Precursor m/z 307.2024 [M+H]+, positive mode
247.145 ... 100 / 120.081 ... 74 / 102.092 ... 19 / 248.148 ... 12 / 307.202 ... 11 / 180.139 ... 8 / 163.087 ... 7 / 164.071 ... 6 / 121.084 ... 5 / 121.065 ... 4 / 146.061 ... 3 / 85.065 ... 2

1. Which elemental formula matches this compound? C17H26N2O3
2. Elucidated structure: C1COCC1(C)NC(=O)NCc1ccccc1COC(C)C
3. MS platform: Bruker timsTOF Pro 2
4. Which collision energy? 20 eV
5. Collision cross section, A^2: 171.8
